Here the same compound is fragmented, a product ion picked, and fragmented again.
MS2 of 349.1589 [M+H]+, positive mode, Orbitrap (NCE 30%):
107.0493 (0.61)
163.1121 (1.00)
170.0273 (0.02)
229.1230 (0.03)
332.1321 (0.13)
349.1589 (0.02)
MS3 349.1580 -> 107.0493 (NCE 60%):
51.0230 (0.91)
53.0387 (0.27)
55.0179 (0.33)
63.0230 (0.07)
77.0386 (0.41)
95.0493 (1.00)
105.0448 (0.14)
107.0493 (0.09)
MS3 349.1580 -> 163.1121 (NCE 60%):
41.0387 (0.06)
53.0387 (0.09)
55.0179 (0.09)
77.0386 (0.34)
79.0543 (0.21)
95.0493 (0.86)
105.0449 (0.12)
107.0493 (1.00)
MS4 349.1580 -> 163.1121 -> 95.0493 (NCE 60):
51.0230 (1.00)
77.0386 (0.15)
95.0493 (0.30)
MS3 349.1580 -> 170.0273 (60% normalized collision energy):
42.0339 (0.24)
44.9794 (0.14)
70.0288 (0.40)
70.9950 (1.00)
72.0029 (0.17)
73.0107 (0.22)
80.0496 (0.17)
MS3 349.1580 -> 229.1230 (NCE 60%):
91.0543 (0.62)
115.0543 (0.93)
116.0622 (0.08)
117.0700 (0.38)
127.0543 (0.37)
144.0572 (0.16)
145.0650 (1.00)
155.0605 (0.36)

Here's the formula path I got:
C18H25N2O3S+ -(C11H18N2O2S)-> C7H7O+
C18H25N2O3S+ -(C7H10N2O2S)-> C11H15O+ -(C5H8)-> C6H7O+
C18H25N2O3S+ -(C11H17NO)-> C7H8NO2S+
C18H25N2O3S+ -(C3H8N2OS)-> C15H17O2+
formula	C18H24N2O3S
smiles	CCCCOc1ccc(CCC=C2SC(=O)N(CCN)C2=O)cc1
